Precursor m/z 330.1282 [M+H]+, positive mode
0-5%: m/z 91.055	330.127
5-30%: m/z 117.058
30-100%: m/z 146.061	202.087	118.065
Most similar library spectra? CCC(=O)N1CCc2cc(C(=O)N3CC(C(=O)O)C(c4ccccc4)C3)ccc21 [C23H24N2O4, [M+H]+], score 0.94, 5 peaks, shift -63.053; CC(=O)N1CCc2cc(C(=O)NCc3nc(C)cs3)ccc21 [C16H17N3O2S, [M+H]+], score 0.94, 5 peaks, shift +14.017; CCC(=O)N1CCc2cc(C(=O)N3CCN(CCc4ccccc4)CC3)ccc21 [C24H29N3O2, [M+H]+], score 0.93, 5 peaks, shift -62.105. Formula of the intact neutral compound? C17H19N3O2S. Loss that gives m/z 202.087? C5H8N2S. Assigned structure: CCC(=O)N1CCc2cc(C(=O)NCc3nc(C)cs3)ccc21. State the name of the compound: N-[(4-methyl-1,3-thiazol-2-yl)methyl]-1-propanoyl-2,3-dihydro-1H-indole-5-carboxamide. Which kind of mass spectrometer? Bruker timsTOF Pro 2. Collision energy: 20/40/60 eV combined. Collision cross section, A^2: 184.9.
